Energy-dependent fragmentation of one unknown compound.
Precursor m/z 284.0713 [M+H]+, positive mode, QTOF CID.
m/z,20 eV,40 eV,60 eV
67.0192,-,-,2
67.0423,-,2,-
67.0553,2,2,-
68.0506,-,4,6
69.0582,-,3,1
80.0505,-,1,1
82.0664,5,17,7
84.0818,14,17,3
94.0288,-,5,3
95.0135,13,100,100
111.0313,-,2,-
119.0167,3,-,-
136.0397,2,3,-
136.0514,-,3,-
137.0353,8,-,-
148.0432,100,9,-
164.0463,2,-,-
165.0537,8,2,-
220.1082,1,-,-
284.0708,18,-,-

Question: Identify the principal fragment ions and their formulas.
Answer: 148.0432 C5H10NO2S+
Question: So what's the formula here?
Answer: C11H13N3O4S
Question: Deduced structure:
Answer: CC1(S(=O)(=O)NCc2noc(-c3ccco3)n2)CC1
Question: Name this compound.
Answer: N-{[5-(furan-2-yl)-1,2,4-oxadiazol-3-yl]methyl}-1-methylcyclopropane-1-sulfonamide
